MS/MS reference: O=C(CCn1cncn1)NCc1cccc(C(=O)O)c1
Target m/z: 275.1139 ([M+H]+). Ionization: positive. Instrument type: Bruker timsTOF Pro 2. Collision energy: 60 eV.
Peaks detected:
135.045 ... 100
77.040 ... 48
107.050 ... 29
89.039 ... 23
79.055 ... 20
91.055 ... 15
130.066 ... 7
90.047 ... 7
117.034 ... 6
103.054 ... 5
115.055 ... 5
131.062 ... 4
106.066 ... 4
117.058 ... 3
104.051 ... 2
158.072 ... 2
Ion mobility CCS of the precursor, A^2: 154.5
